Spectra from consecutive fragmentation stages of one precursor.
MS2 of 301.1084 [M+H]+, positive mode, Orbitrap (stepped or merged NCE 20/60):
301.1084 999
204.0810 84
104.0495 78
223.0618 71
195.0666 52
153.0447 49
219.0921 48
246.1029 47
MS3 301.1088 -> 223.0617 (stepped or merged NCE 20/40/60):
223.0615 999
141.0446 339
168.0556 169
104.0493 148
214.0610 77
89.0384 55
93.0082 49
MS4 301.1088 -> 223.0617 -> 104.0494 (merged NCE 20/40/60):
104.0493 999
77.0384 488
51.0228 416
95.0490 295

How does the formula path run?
C18H13N4O+ -(C6H6)-> C12H7N4O+
Question: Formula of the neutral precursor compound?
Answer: C18H12N4O
Question: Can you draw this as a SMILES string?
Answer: c1cccc(-c2nc3c(=O)ncnc-3[nH]c2-c2ccccc2)c1
Question: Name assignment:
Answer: 6,7-diphenylpteridin-4-ol
